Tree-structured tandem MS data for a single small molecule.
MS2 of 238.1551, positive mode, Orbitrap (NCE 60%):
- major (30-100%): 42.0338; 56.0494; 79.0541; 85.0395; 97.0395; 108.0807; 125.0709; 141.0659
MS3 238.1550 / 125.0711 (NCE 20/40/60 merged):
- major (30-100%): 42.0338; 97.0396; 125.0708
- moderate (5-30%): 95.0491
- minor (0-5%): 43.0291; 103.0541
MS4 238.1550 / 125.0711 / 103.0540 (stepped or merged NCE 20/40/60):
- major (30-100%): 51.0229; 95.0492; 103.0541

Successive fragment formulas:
C12H20N3O2+, minus C6H11NO gives C6H9N2O+
- Which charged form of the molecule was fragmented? [M+H]+
- Which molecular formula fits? C12H19N3O2
- SMILES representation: CCn1cc2c(n1)C(O)CC1(CCNCC1)O2
